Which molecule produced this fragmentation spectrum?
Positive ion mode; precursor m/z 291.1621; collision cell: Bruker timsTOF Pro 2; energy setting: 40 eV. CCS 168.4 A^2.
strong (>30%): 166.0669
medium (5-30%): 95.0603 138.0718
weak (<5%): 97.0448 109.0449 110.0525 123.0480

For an [M+H]+ ion, the uncharged species has mass 291.1621 - 1.0073 = 290.1548 Da.
Tolerance 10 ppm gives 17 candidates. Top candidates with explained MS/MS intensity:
C7H21ClF2N8 +0.9 ppm, 84%
C14H26O4S -1.2 ppm, 85%
C15H19FN4O +1.8 ppm, 100%
Only C15H19FN4O explains m/z 95.0603, assigning it to C5H7N2+; C14H26O4S does not.
Assigned: C15H19FN4O; ppm error +1.8; rings + double bonds 8.
The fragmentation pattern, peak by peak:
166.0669 C9H9FNO+, loss of C6H11N3
138.0718 C8H9FN+, loss of C7H11N3O
123.0480 C7H6FN+, loss of C8H14N3O
97.0448 C6H6F+, loss of C9H14N4O
95.0603 C5H7N2+, loss of C10H13FN2O
Annotated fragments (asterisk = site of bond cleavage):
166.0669 *C(=O)c1ccc(N(C)C)cc1F
138.0718 *c1ccc(N(C)C)cc1F
97.0448 *c1ccc(*)c(F)c1
95.0603 *Cc1nccn1C
The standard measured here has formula C15H19FN4O and structure n1ccn(C)c1CN(C)C(=O)c1ccc(N(C)C)cc1F.
